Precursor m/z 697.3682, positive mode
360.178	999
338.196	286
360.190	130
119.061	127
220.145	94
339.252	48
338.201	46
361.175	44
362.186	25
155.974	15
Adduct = [2M+Na]+
Formula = C19H23N5O
Groups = amide, benzene ring, imidazole, pyrazole
Smiles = CC(C(=O)Nc1cc(C2CCCCC2)[nH]n1)n1cnc2ccccc21
Instrument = Bruker timsTOF Pro 2
Collision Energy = stepped 20/40/60 eV
Ccs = 275.4
